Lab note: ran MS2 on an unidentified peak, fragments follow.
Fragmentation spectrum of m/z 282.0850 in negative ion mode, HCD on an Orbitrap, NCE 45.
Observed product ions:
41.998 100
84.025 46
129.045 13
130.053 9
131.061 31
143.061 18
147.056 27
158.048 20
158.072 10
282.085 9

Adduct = [M-H]-
Formula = C13H12F3N3O
Smiles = O=C(Cc1c[nH]c2ncccc12)N1CC(C(F)(F)F)C1
